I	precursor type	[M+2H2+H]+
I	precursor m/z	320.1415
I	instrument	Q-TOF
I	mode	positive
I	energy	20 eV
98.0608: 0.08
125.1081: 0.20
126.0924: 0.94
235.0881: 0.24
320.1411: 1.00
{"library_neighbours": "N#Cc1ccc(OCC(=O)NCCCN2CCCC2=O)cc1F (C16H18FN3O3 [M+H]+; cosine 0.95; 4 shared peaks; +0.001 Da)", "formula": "C15H19ClFNO3", "groups": "carboxylic acid; secondary amine; benzene ring; aryl fluoride; aryl chloride", "smiles": "O=C(O)C(CNCc1c(F)cccc1Cl)C1CCOCC1"}
